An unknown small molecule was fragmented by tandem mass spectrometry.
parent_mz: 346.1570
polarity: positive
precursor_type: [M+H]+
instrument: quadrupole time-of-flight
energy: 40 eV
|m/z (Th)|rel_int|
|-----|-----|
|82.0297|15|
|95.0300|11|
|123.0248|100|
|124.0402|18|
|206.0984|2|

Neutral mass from [M+H]+: 346.1570 - 1.0073 = 345.1497 Da.
Formula: C18H20FN3O3, +2.5 ppm, RDBE 10 (one of 58 candidates at 10 ppm).
Assign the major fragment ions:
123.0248 C7H4FO+, loss of C11H17N3O2
95.0300 C6H4F+, loss of C12H17N3O3
Formula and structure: C18H20FN3O3; Cc1noc(C)c1C(=O)NC1CCN(C(=O)c2ccccc2F)CC1
